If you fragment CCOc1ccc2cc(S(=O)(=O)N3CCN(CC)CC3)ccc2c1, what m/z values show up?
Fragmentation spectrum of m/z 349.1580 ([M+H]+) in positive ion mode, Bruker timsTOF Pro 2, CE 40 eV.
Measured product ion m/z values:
mass/charge   Rel. Int.         Ion
     72.081        30.8     C4H10N+
     84.081         4.7     C5H10N+
     99.092        34.1    C5H11N2+
    113.108        29.2    C6H13N2+
    115.055         3.9       C9H7+
    131.050         3.7
    143.050        27.0     C10H7O+
    159.044        19.1
    171.081       100.0    C12H11O+
    187.076        23.7
    199.088         2.1
    349.159         3.6 C18H25N2O3S+
